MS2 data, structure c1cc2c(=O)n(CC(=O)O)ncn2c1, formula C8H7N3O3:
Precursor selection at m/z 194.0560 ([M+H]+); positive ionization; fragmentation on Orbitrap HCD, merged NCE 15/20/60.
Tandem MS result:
56.0493 5
58.0650 14
94.0284 79
148.0507 100 C7H6N3O+
176.0456 12 C8H6N3O2+
194.0559 6 C8H8N3O3+
